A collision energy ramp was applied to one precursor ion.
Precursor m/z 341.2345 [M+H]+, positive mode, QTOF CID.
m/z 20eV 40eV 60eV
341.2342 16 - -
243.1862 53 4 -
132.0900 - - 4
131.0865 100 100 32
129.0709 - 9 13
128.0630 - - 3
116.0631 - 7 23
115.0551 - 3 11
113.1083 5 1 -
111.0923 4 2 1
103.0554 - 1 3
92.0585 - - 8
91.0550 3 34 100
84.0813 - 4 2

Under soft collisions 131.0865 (C10H11+) leads; under hard collisions 91.0550 (C7H7+) leads.
1. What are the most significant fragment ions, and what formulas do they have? 243.1862 C16H23N2+; 131.0865 C10H11+; 129.0709 C10H9+; 116.0631 C9H8+; 115.0551 C9H7+; 91.0550 C7H7+
2. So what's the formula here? C20H28N4O
3. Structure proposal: CCc1noc(C(C)N2CCN(CC(C)=Cc3ccccc3)CC2)n1
4. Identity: 1-[1-(3-ethyl-1,2,4-oxadiazol-5-yl)ethyl]-4-(2-methyl-3-phenylprop-2-en-1-yl)piperazine
